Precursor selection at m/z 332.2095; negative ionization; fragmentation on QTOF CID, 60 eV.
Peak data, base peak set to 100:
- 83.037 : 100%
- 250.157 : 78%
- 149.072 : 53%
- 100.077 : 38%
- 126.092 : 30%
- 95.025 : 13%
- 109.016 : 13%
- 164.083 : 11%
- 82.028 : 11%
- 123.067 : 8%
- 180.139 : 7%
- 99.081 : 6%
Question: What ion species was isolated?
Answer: [M-H]-
Question: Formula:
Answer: C17H27N5O2
Question: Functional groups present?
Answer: amide
Question: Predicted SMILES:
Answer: C1(C(=O)Nc2nncn2C2CC2)CCC(NC(=O)C(C)(C)C)CC1
